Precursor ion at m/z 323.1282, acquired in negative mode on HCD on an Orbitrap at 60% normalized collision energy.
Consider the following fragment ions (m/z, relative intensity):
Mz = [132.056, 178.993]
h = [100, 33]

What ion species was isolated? [M+Cl]-. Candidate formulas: C15H20N4O2 (+0.6 ppm), C8H20N10S (-1.8 ppm), C10H23F3N4S (-2.6 ppm), C12H24ClF3N2 (+2.7 ppm), C12H21FN4O3 (-3.4 ppm); 8 CHNOPSFCl formulas within 5 ppm. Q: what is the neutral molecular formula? C15H20N4O2. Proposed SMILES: C1C(NC(=O)c2ccc3nnc(C)n3c2)CCOC1(C)C.
